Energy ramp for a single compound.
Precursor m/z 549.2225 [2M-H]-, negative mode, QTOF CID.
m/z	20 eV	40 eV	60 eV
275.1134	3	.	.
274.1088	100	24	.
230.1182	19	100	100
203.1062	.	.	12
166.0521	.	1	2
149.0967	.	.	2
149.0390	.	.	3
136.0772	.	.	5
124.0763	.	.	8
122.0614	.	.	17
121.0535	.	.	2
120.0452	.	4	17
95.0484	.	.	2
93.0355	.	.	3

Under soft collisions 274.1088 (C15H16NO4-) leads; under hard collisions 230.1182 (C14H16NO2-) leads.
- Determine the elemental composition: C15H17NO4
- Proposed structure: O=C(O)C1c2ccoc2CCN1C(=O)C1CC2CC2C1
